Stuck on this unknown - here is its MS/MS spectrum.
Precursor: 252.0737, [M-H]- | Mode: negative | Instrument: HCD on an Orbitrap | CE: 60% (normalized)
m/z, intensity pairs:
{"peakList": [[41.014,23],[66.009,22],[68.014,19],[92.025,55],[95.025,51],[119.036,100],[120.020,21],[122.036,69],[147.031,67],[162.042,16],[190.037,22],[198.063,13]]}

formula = C9H11N5O4
class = Organoheterocyclic compounds > Pteridines and derivatives > Pterins and derivatives
smiles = Nc1nc(=O)c2nc(C(O)C(O)CO)cnc2[nH]1
name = neopterin
